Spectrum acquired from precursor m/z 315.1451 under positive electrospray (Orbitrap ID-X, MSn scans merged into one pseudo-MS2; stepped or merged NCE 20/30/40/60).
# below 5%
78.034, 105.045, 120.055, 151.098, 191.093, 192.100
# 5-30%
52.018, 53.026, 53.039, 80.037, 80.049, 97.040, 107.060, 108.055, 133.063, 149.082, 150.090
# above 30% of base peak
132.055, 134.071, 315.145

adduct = [M+H]+
formula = C16H18N4O3
name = 2-(2-methoxyphenoxy)-N-[1-(pyrazin-2-yl)azetidin-3-yl]acetamide
smiles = COc1ccccc1OCC(=O)NC1CN(c2cnccn2)C1
